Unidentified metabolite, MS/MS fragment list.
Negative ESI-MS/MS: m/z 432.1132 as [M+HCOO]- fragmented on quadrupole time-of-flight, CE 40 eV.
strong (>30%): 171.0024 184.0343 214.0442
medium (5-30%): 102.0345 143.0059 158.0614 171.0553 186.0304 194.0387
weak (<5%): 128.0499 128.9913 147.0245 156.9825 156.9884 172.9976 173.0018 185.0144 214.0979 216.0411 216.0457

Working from [M+HCOO]-: M = 432.1132 - 44.9982 = 387.1150 Da.
133 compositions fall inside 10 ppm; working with C20H19ClFN3O2 (0.0 ppm; RDBE 12).
Fragment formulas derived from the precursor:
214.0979 C12H12N3O-, loss of C9H8ClFO3
214.0442 C10H10ClFNO-, loss of C11H10N2O3
184.0343 C9H8ClFN-, loss of C12H12N2O4
171.0553 C10H7N2O-, loss of C11H13ClFNO3
171.0024 C8H5ClFO-, loss of C13H15N3O3
158.0614 C10H8NO-, loss of C11H12ClFN2O3
143.0059 C7H5ClF-, loss of C14H15N3O4
128.9913 C6H3ClF-, loss of C15H17N3O4
102.0345 C7H4N-, loss of C14H16ClFN2O4
Fragment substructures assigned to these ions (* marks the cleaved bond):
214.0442 *N1CCOC(c2ccc(F)c(Cl)c2)C1
171.0553 *C(=O)NC(C)c1cccc(C#N)c1
143.0059 *C(*)c1ccc(F)c(Cl)c1
128.9913 *c1ccc(F)c(Cl)c1
Compound: c1c(C2CN(C(=O)NC(C)c3cccc(C#N)c3)CCO2)ccc(F)c1Cl; Formula: C20H19ClFN3O2
